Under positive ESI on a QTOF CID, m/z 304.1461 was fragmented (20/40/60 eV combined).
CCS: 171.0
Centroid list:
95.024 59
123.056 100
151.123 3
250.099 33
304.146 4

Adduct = [M+H]+
Formula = C16H18FN3O2
Fragments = 250.099 C12H13FN3O2+; 123.056 C6H7N2O+; 95.024 C4H3N2O+
Rdbe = 9
Smiles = CCn1cc(C(=O)Nc2ccc(F)cc2OCC2CC2)cn1
Name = N-[2-(cyclopropylmethoxy)-4-fluorophenyl]-1-ethyl-1H-pyrazole-4-carboxamide
